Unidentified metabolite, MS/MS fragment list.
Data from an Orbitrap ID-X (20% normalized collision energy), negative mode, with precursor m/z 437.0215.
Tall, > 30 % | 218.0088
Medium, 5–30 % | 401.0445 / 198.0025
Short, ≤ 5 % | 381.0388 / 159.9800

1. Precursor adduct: [M+Cl]-
2. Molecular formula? C16H16F2N2O4S2
3. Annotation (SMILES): NC(=O)COc1c(F)cc(SCCNS(=O)(=O)c2ccccc2)cc1F
4. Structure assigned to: PEPA
